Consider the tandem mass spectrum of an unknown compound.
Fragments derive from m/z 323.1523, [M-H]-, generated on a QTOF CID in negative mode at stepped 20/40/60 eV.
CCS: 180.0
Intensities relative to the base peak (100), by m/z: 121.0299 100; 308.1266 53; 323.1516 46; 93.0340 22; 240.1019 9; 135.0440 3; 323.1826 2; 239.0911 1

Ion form [M-H]-; neutral M computed as 323.1523 + 1.0073 = 324.1596.
33 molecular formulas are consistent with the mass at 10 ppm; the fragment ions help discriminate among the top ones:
C18H20N4O2 +2.9 ppm, 100%
C13H20F4N4O +6.9 ppm, 100%
C17H24O6 +7.1 ppm, 100%
C11H17FN10O +7.7 ppm, 100%
C18H20N4O2 and C17H24O6 explain the fragments about equally well. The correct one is C18H20N4O2 (+2.9 ppm, RDBE 11).
Taking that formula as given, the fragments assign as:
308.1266 C17H16N4O2-, loss of a methyl radical (CH3)
240.1019 C15H14NO2-, loss of C3H5N3
121.0299 C7H5O2-, loss of C11H14N4
93.0340 C6H5O-, loss of C12H14N4O
Substructures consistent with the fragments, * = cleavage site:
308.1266 *Oc1ccc(CNC(Cn2cncn2)c2ccccc2)cc1O
240.1019 *C(NCc1ccc(OC)c(O)c1)c1ccccc1
121.0299 *c1ccc(OC)c(O)c1
93.0340 *c1ccc(*)c(O)c1
In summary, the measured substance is COc1ccc(CNC(Cn2cncn2)c2ccccc2)cc1O, of composition C18H20N4O2.
